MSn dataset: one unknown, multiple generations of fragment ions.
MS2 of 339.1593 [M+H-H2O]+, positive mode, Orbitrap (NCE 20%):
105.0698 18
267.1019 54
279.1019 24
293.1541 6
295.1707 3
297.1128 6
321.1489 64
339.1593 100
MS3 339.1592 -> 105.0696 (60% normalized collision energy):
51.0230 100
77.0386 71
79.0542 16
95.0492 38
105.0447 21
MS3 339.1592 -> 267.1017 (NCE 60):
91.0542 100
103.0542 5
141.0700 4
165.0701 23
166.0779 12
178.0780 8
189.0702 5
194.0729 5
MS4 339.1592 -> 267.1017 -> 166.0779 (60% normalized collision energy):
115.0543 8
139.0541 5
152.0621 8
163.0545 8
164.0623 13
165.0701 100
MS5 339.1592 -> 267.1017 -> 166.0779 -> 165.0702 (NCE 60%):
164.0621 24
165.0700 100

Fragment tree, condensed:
C21H23O4+ -(C13H14O4)-> C8H9+
C21H23O4+ -(C4H8O)-> C17H15O3+
formula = C21H24O5
class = Phenylpropanoids and polyketides / Stilbenes
smiles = c12c(c(OC)cc(CCc3ccccc3)c1C(=O)O)CC(C(C)(C)O)O2
